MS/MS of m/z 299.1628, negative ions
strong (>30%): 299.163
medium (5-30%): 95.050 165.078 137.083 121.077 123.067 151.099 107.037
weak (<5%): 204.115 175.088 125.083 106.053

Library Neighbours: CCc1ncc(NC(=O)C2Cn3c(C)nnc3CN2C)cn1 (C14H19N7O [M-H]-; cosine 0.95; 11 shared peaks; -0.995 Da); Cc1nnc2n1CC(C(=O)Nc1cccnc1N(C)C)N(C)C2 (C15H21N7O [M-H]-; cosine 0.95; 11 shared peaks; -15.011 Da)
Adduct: [M-H]-
Neutral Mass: 300.1699
Formula: C15H20N6O
Precursor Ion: C15H19N6O-
Rdbe: 9
Smiles: CCc1cnccc1NC(=O)C1Cn2c(C)nnc2CN1C
Name: N-(3-ethylpyridin-4-yl)-3,7-dimethyl-5H,6H,7H,8H-[1,2,4]triazolo[4,3-a]pyrazine-6-carboxamide
Instrument: Bruker timsTOF Pro 2
Collision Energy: stepped 20/40/60 eV
Ccs: 173.5
